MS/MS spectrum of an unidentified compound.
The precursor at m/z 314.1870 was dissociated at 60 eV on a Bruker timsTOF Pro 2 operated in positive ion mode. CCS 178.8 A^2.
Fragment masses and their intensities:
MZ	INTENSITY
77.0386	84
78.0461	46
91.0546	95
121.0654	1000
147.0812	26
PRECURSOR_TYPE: [M+H]+
Write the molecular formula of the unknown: C18H23N3O2
What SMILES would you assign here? COc1ccc(C2(C(=O)NCc3cc[nH]n3)CCCCC2)cc1
